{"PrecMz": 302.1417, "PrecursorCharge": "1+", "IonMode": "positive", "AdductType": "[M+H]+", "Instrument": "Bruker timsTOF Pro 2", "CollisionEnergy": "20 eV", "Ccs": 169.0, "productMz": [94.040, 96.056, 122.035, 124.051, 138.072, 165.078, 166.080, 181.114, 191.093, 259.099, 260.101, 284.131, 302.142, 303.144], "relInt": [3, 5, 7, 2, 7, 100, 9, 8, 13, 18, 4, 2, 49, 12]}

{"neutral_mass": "301.1339", "precursor_ion": "C15H17FN5O+", "fragments": "259.099 C13H12FN4O+; 191.093 C9H11N4O+; 165.078 C7H9N4O+", "formula": "C15H16FN5O", "rdbe": "10", "groups": "amide; aniline nitrogen; benzene ring; piperazine; aryl fluoride", "smiles": "Nc1nccnc1C(=O)N1CCN(c2ccccc2F)CC1", "name": "3-[4-(2-fluorophenyl)piperazine-1-carbonyl]pyrazin-2-amine"}
